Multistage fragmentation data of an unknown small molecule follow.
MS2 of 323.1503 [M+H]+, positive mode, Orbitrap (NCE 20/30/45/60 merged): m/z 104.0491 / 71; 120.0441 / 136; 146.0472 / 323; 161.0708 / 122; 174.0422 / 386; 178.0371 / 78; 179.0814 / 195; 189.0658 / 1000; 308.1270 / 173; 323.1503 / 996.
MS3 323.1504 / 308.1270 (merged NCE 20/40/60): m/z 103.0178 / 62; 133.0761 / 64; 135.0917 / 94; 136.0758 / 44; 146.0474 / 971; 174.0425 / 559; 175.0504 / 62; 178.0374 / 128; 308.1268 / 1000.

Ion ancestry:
C18H19N4O2+, minus CH3 gives C17H16N4O2+
- Molecular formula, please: C18H18N4O2
- Can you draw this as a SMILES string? COc1c2ccc(C(=O)N3CCCc4cnccc43)cc2nn1C
